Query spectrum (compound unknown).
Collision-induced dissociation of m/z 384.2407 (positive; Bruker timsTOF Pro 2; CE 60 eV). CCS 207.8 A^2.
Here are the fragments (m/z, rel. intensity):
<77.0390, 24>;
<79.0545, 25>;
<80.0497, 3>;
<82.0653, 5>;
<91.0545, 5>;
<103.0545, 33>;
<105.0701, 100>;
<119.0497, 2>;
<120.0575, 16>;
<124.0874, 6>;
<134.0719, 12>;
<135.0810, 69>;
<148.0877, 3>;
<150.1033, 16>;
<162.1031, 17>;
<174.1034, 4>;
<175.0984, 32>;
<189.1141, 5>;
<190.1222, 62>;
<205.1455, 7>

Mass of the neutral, [M+H]+ basis: 384.2407 - 1.0073 = 383.2334 Da
Formula: C21H29N5O2, +3.4 ppm, RDBE 10 (one of 35 candidates at 10 ppm).
Product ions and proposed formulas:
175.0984 C9H11N4+, loss of C12H19NO2
162.1031 C9H12N3+, loss of C12H18N2O2
150.1033 C8H12N3+, loss of C13H18N2O2
135.0810 C9H11O+, loss of C12H19N5O
120.0575 C6H6N3+, loss of C15H24N2O2
105.0701 C8H9+, loss of C13H21N5O2
103.0545 C8H7+, loss of C13H23N5O2
79.0545 C6H7+, loss of C15H23N5O2
77.0390 C6H5+, loss of C15H25N5O2; phenyl
Substructures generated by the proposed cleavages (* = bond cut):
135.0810 *C(C)c1ccccc1OC
120.0575 *N(*)c1cc(C2CC2)n[nH]1
105.0701 *c1ccccc1C(*)C
103.0545 *c1ccccc1C(*)C
Everything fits N1(c2cc(C3CC3)n[nH]2)CCN(CC(=O)NC(C)c2ccccc2OC)CC1, a C21H29N5O2 molecule.
Stereochemistry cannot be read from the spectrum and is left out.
